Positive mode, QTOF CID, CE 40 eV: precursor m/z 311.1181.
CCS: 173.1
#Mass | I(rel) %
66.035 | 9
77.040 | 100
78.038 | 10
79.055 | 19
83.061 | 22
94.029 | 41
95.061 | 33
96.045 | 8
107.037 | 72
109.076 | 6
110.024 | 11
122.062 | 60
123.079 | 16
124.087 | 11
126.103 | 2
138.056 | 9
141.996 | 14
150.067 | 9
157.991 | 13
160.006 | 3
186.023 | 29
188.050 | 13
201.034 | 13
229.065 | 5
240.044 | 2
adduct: [M+H]+
formula: C13H18N4O3S
smiles: CCOc1ccc(S(=O)(=O)NCCn2cc(C)cn2)cn1
